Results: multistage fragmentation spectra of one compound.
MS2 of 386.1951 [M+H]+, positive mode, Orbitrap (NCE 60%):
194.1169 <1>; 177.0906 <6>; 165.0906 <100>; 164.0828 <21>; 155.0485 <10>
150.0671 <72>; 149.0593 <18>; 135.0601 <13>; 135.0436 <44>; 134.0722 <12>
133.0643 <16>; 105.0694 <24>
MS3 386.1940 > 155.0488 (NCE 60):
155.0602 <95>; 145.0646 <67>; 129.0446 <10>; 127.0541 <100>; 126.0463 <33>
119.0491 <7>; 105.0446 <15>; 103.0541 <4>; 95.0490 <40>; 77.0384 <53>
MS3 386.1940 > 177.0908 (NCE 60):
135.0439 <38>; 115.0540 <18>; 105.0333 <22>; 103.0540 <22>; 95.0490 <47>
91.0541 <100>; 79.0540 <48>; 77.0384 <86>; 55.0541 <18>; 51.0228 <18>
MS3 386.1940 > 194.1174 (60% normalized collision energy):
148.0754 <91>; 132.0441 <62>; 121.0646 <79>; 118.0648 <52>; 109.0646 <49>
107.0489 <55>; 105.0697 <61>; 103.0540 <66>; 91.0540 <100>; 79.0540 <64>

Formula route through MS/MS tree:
C22H28NO5+ -(C11H21NO4)-> C11H7O+
C22H28NO5+ -(C11H15NO3)-> C11H13O2+
C22H28NO5+ -(C11H12O3)-> C11H16NO2+
{"formula": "C22H27NO5", "smiles": "COc1ccc(CCNC(=O)COc2cccc3c2OC(C)(C)C3)cc1OC"}
